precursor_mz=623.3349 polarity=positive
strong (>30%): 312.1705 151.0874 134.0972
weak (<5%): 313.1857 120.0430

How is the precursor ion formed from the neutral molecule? [2M+H]+
Which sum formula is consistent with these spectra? C18H21N3O2
Assigned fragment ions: 312.1705 C18H22N3O2+; 151.0874 C8H11N2O+; 134.0972 C9H12N+; 120.0430 C7H6NO+
Moieties: amide, aniline nitrogen, benzene ring
Elucidated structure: c1cc(NC(=O)CNc2cccc(C)c2C)ccc1C(=O)NC
Which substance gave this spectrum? 4-{2-[(2,3-dimethylphenyl)amino]acetamido}-N-methylbenzamide
Instrument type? Bruker timsTOF Pro 2
Which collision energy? stepped 20/40/60 eV
Collision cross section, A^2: 255.6
